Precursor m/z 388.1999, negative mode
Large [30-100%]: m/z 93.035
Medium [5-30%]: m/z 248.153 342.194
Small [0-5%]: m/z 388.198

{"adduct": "[M+HCOO]-", "neutral_mass": "343.2008", "formula": "C18H25N5O2", "rdbe": "9", "smiles": "CC(C)C(NC(=O)NCCOc1ccccc1)c1nnc2n1CCC2", "instrument": "Bruker timsTOF Pro 2", "collision_energy": "stepped 20/40/60 eV", "ccs": "198.4"}
